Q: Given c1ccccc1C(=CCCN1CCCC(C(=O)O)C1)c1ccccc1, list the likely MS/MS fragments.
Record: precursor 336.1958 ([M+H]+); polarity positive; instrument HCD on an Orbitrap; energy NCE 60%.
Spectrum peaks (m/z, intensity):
strong (>30%): 91.054 [C7H7+] 129.070 [C10H9+]
medium (5-30%): 128.062 [C10H8+] 145.065
weak (<5%): 103.054 [C8H7+] 142.086 [C7H12NO2+] 165.070 166.078 [C13H10+] 168.102
